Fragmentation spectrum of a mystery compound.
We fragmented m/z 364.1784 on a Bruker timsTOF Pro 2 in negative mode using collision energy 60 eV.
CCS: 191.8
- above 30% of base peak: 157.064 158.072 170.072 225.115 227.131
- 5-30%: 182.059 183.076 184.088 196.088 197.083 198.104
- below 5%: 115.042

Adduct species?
[M-H]-
Mass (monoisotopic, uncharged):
365.1852
What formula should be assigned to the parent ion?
C20H22N5O2-
Give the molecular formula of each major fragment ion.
227.131 C13H15N4-; 170.072 C10H8N3-; 158.072 C9H8N3-
Q: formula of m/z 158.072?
C9H8N3-
Which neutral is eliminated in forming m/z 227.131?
C7H7NO2
Molecular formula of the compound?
C20H23N5O2
What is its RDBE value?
12
Groups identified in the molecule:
amide; benzene ring; piperidine
Identify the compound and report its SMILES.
CCc1onc(C)c1C(=O)N1CCCC(c2n[nH]c(-c3ccccc3)n2)C1
